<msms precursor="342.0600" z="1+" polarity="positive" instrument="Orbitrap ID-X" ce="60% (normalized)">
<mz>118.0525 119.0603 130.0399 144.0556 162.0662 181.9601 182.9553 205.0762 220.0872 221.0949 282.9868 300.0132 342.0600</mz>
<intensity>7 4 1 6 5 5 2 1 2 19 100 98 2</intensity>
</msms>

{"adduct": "[M+H]+", "neutral_losses": "C3H6 (propene) to 300.0132", "formula": "C17H16BrN3", "smiles": "CC(C)Nc1nc(-c2ccc(Br)cc2)nc2ccccc12", "name": "2-(4-bromophenyl)-N-isopropyl-4-quinazolinamine"}
